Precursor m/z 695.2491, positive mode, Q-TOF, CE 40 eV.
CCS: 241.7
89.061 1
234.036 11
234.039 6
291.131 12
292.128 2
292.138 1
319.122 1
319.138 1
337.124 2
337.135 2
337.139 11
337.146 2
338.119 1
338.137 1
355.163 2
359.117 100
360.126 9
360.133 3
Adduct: [2M+Na]+. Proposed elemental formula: C14H19F3N2O4. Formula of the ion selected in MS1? C28H38F6N4NaO8+. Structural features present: carboxylic acid, amide, lactam, trifluoromethyl. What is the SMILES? O=C(NC1(C(=O)O)CCCCC1)C1CC(=O)N(CC(F)(F)F)C1.
